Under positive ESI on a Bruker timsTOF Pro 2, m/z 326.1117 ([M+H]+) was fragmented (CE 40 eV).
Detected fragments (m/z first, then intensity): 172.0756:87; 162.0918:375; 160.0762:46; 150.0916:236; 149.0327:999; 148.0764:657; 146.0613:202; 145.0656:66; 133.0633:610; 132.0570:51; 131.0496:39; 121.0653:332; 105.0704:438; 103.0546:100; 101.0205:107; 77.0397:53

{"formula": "C15H14F3N3O2", "smiles": "O=C(Cn1ccc(C(F)(F)F)n1)N1CCc2ccc(O)cc2C1"}
